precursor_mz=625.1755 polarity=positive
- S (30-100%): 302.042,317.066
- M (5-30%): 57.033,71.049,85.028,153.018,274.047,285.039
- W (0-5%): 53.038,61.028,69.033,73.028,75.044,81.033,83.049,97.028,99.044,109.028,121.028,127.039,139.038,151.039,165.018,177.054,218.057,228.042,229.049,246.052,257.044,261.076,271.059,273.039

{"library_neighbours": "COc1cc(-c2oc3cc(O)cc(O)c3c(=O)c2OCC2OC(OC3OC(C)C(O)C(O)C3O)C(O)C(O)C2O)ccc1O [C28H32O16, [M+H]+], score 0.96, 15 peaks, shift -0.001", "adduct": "[M+H]+", "neutral_mass": "624.1690", "formula": "C28H32O16", "diagnostic_ions": "153.018 = flavonoid A-ring RDA ion (1,3A+)", "class": "Flavonoid glycosides", "np_class": "Shikimates and Phenylpropanoids; Flavonoids", "smiles": "O1C(C)C(O)C(O)C(O)C1OCC1OC(Oc2c(-c3ccc(O)c(OC)c3)oc3cc(O)cc(O)c3c2=O)C(O)C(O)C1O", "instrument": "Orbitrap ID-X", "collision_energy": "NCE 60%"}
